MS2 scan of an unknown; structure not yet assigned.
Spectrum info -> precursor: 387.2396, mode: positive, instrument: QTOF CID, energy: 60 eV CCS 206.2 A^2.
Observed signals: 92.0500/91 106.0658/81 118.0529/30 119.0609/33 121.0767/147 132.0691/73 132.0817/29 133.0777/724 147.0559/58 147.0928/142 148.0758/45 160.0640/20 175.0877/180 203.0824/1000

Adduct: [M+H]+
Formula: C21H30N4O3
Smiles: CN1CCC(=O)Nc2cc(C(=O)N3CCN(CC4CCOCC4)CC3)ccc21
